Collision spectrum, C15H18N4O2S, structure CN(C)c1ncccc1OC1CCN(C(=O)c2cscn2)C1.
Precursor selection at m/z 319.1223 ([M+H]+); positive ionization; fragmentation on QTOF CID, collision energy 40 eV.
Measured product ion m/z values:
large (> 30 %): 139.087	124.064	111.986. medium (5–30 %): 181.043	149.071	137.071	96.045.
CCS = 165.9
